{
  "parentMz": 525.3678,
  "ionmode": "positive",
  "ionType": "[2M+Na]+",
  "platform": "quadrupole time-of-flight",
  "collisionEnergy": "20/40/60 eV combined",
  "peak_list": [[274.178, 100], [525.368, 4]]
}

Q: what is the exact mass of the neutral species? 251.1885. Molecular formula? C15H25NO2. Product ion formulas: 274.178 C15H25NNaO2+.
